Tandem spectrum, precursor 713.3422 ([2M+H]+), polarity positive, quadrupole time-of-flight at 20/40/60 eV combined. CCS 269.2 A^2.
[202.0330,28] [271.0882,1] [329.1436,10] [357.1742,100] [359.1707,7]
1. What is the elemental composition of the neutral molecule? C19H24N4OS
2. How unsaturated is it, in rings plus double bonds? 10
3. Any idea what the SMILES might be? Cc1nc(-c2cccc(C(=O)N3CCN(C4CCNC4)CC3)c2)cs1
